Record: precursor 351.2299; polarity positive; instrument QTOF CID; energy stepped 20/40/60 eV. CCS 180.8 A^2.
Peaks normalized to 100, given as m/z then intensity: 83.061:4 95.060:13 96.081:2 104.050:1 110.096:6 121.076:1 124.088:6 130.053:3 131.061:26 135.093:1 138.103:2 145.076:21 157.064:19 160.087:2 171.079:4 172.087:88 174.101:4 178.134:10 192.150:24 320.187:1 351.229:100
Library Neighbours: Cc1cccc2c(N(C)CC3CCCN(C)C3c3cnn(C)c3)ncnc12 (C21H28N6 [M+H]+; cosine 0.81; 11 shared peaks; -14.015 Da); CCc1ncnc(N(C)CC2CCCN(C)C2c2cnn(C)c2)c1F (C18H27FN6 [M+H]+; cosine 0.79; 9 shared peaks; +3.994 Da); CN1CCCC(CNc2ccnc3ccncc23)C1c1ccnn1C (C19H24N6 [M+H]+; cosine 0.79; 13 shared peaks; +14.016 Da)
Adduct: [M+H]+
Candidate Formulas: C17H27FN6O (-1.2 ppm), C20H26N6 (+2.1 ppm), C19H31ClN4 (-3.1 ppm), C14H31ClN6O2 (+8.3 ppm), C21H31FO3 (-8.9 ppm); 26 CHNOPSFCl formulas within 10 ppm
Formula: C20H26N6
Smiles: CN(CC1CCCN(C)C1c1ccnn1C)c1ccnc2ccncc12
Name: rac-N-methyl-N-{[(2R,3S)-1-methyl-2-(1-methyl-1H-pyrazol-5-yl)piperidin-3-yl]methyl}-1,6-naphthyridin-4-amine
